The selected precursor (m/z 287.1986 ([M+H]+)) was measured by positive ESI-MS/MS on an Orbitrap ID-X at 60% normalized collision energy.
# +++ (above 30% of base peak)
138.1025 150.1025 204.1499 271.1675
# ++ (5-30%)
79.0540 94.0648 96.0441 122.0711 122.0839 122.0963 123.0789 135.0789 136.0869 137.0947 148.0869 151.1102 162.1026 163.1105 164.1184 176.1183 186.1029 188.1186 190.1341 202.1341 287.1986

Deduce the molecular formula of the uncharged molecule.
C15H22N6
Substructures:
aniline nitrogen; piperidine; pyrimidine
Assigned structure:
Cc1nc(C2CCCN(c3cc(C(C)C)ncn3)C2)n[nH]1
